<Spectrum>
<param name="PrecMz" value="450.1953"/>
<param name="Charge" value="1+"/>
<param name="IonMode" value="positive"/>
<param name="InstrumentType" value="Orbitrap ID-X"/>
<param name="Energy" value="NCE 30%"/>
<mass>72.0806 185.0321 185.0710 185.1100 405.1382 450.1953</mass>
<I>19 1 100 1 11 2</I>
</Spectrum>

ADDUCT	[M+H]+
NEUTRAL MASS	449.1885
FRAGMENTS	405.1382 C22H21N4O2S+, 185.0710 C11H9N2O+, 72.0806 C4H10N+
FORMULA	C24H27N5O2S
GROUPS	amide, methoxy, tertiary amine, benzene ring, pyrazole, thiazole
SMILES	COc1ccc(C)c2sc(N(CCN(C)C)C(=O)c3cnn(-c4ccccc4)c3C)nc12
